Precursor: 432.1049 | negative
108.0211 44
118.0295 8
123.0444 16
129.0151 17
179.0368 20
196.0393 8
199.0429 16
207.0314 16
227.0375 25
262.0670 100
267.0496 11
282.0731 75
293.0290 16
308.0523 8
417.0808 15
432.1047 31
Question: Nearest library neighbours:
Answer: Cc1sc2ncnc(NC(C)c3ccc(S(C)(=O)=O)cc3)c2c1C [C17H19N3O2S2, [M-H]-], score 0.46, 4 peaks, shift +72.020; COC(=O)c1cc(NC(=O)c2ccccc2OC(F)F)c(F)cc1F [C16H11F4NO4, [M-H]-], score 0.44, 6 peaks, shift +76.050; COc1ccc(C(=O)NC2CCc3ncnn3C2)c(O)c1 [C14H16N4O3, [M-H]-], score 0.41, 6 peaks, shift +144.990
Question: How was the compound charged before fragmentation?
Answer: [M-H]-
Question: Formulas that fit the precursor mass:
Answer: C11H20F5N3O9 (+0.5 ppm), C19H18F2N5O3P (+1.5 ppm), C15H23F3NO8P (+1.9 ppm), C22H18F3NO5 (-3.5 ppm), C12H22ClF6N5OS (-3.7 ppm); 118 CHNOPSFCl formulas within 5 ppm
Question: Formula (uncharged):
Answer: C22H18F3NO5
Question: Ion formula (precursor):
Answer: C22H17F3NO5-
Question: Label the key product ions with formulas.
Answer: 417.0808 C21H14F3NO5-; 123.0444 C7H7O2-; 118.0295 C7H4NO-; 108.0211 C6H4O2-
Question: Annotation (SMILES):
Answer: COc1cccc(Oc2ccc(C(F)(F)F)cc2NC(=O)c2ccc(O)c(OC)c2)c1
Question: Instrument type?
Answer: Orbitrap ID-X, MSn scans merged into one pseudo-MS2
Question: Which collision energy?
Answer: NCE 20/30/40/60 merged
